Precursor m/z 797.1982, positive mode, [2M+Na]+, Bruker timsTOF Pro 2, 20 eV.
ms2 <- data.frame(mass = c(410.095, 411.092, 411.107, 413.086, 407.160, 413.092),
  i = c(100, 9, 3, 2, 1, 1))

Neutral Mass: 387.1053
Formula: C19H18FN3O3S
